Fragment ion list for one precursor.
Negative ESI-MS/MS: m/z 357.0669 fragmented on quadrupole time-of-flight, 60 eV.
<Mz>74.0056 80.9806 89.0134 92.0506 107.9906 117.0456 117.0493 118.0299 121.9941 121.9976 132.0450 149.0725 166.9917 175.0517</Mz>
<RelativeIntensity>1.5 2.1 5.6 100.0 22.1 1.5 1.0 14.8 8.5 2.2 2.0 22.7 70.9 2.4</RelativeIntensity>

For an [M-H]- ion, the uncharged species has mass 357.0669 + 1.0073 = 358.0742 Da.
Taking C16H14N4O4S from the 131 candidates at 10 ppm (+1.7 ppm error, RDBE 12).
Main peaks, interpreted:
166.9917 C6H3N2O2S-, loss of C10H10N2O2
149.0725 C8H9N2O-, loss of C8H4N2O3S
121.9941 C5H2N2S-, loss of C11H11N2O4
118.0299 C7H4NO-, loss of C9H9N3O3S
92.0506 C6H6N-, loss of C10H7N3O4S
Likely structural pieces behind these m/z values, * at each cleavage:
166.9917 *n1c(-c2cccs2)noc1=O
149.0725 *Nc1ccc(C(=O)NC)cc1
92.0506 *Nc1ccc(*)cc1
The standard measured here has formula C16H14N4O4S and structure c1ccsc1-c1noc(=O)n1CC(=O)Nc1ccc(C(=O)NC)cc1.
